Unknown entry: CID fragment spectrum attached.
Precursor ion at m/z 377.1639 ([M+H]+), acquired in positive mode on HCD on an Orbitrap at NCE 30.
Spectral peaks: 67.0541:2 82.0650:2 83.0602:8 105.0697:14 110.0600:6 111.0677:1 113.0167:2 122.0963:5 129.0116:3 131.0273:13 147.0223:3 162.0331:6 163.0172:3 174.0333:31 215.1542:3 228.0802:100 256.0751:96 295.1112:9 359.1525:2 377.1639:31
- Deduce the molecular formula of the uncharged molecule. C18H24N4O3S
- What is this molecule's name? 1-[(1-methyl-1H-imidazol-4-yl)sulfonyl]-N-(2-phenylethyl)piperidine-4-carboxamide
- Report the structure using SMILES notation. Cn1cnc(S(=O)(=O)N2CCC(C(=O)NCCc3ccccc3)CC2)c1
